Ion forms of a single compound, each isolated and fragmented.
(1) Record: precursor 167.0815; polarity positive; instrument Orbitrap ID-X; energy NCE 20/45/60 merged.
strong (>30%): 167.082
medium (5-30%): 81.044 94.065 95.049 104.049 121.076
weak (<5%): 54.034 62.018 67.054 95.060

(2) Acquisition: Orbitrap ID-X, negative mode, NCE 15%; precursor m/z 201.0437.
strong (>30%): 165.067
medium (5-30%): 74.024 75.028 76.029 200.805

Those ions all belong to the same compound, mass 166.0742 from 167.0815 as [M+H]+; 166.0743 from 201.0437 as [M+Cl]-.
FORMULA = C8H10N2O2
FRAGMENTS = from the [M+H]+ precursor, 121.076 C7H9N2+; 104.049 C7H6N+; 94.065 C6H8N+; 81.044 C4H5N2+; 67.054 C5H7+
SMILES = O=C(O)C1CCn2cncc2C1
